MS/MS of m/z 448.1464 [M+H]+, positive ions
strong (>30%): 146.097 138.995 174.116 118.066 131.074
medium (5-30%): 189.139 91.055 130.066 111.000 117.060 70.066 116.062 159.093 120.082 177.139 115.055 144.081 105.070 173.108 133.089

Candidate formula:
C22H26ClN3O3S
What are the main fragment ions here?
189.139 C12H17N2+; 174.116 C11H14N2+; 146.097 C10H12N+; 131.074 C9H9N+; 118.066 C8H8N+
Can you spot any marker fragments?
91.055 = benzyl/tropylium
Groups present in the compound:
amide, sulfone, tertiary amine, aniline nitrogen, benzene ring, piperazine, aryl chloride
Inferred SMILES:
CN1CCN(c2ccccc2CNC(=O)C2(S(=O)(=O)c3ccc(Cl)cc3)CC2)CC1
Instrument:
Bruker timsTOF Pro 2
CE:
60 eV
Collision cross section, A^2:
195.4
